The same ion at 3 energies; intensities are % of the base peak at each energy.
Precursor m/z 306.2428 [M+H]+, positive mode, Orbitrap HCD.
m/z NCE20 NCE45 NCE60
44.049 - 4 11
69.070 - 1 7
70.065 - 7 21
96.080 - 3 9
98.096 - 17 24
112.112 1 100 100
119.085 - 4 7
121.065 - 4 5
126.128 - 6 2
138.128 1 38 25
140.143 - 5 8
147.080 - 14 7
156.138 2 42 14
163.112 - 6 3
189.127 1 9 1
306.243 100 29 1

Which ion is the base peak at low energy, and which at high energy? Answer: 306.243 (C19H32NO2+) and 112.112 (C7H14N+), respectively.
1. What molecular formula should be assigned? C19H31NO2
2. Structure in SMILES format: Cc1ccc(C(C)C)c(OCC(O)CN2CCC(C)CC2)c1
3. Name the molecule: 1-(2-isopropyl-5-methylphenoxy)-3-(4-methyl-1-piperidinyl)-2-propanol
